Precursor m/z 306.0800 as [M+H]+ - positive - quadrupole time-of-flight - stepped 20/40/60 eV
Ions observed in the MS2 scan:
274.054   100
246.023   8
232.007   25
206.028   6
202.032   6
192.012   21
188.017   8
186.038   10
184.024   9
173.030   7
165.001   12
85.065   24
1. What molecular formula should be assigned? C15H15NO4S
2. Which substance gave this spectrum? 5-(1-methoxycyclobutaneamido)-1-benzothiophene-2-carboxylic acid
3. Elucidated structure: c1cc2sc(C(=O)O)cc2cc1NC(=O)C1(OC)CCC1
